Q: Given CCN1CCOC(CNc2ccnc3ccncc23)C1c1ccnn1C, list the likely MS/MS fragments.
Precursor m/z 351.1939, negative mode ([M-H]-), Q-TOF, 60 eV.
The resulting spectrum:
strong (>30%): 144.056
medium (5-30%): 129.045 142.039
weak (<5%): 168.056 182.070 221.082
Ion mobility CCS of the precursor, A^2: 186.4
